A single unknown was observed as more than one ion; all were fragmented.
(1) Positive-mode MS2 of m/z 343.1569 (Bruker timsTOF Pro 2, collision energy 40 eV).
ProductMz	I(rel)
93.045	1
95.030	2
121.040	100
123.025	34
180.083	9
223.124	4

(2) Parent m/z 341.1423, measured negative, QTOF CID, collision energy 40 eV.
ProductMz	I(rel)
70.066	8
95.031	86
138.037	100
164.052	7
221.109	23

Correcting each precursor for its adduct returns 342.1496 from 343.1569 as [M+H]+; 342.1496 from 341.1423 as [M-H]-.
- Formula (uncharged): C18H19FN4O2
- Fragment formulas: from the [M+H]+ precursor, 223.124 C12H16FN2O+; 180.083 C10H11FNO+; 123.025 C7H4FO+
- Give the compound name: 4-(4-fluorobenzoyl)-N-(pyridin-4-yl)-1,4-diazepane-1-carboxamide
- Connectivity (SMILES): O=C(Nc1ccncc1)N1CCCN(C(=O)c2ccc(F)cc2)CC1
